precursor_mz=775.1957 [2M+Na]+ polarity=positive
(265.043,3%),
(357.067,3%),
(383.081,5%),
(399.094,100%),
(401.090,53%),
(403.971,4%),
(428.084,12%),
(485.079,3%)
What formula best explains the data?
C16H22ClFN2O3S
Instrument:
Bruker timsTOF Pro 2
Energy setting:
stepped 20/40/60 eV
